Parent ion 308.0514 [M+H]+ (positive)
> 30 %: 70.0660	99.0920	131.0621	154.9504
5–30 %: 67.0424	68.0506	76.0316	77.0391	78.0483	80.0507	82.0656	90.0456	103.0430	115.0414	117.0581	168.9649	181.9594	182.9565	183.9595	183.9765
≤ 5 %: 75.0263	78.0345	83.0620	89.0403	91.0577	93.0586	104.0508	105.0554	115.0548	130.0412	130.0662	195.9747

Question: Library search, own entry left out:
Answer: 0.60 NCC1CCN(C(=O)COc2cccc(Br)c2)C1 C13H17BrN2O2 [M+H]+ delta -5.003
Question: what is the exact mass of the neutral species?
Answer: 307.0433
Question: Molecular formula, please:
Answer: C12H14BrN5
Question: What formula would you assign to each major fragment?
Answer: 154.9504 C6H4Br+; 82.0656 C5H8N+; 70.0660 C4H8N+
Question: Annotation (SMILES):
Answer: Brc1ccc(-c2nnn(CC3CCNC3)n2)cc1
Question: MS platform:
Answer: Bruker timsTOF Pro 2
Question: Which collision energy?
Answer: 60 eV
Question: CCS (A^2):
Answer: 171.6
